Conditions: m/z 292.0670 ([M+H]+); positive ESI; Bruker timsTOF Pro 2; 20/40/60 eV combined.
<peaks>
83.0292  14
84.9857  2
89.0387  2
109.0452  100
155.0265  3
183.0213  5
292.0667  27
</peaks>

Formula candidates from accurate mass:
C12H10FN5OS (+2.5 ppm), C10H17Cl2F2NO2 (-2.5 ppm), C8H18FNO5S2 (-4.5 ppm), C9H16F3NO2S2 (+7.8 ppm), C9H20ClFNO2PS (-9.5 ppm); 47 CHNOPSFCl formulas within 10 ppm
Predicted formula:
C12H10FN5OS
Peak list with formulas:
183.0213 C5H5N5OS+, 109.0452 C7H6F+
Is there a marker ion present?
109.0452 = fluorobenzyl
Predicted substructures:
thioether; benzene ring; aryl fluoride
Resolved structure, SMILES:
Cc1nn2c(SCc3cccc(F)c3)nnc2nc1O
